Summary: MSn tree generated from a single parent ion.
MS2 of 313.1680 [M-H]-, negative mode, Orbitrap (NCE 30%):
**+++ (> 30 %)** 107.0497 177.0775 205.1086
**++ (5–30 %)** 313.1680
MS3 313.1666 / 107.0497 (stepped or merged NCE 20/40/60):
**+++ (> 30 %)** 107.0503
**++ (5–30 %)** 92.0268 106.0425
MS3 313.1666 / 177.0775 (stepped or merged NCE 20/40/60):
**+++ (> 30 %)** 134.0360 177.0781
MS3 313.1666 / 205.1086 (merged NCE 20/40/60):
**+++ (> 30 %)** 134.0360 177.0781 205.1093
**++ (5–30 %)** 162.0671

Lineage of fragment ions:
C17H21N4O2-, minus C10H14N4O gives C7H7O-
C17H21N4O2-, minus C9H12O gives C8H9N4O-
C17H21N4O2-, minus C7H8O gives C10H13N4O-
Which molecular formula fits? C17H22N4O2. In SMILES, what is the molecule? Cc1cccc(OCCC(=O)Nc2cn[nH]c2C2CCNC2)c1.
